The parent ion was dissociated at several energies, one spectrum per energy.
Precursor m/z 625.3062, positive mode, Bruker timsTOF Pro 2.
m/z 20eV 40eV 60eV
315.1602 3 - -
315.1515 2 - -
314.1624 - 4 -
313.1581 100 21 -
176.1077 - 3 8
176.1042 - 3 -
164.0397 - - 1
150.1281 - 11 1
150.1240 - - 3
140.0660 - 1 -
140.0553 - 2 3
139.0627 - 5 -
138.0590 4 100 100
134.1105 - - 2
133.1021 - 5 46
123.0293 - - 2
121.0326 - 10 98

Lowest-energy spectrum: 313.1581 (C15H25N2O3S+) on top. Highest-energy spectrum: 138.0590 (C4H12NO2S+) on top.
What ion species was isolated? [2M+H]+. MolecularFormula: C15H24N2O3S. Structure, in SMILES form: c1c(C)cc(C)cc1CCNC(=O)NCCCS(C)(=O)=O.
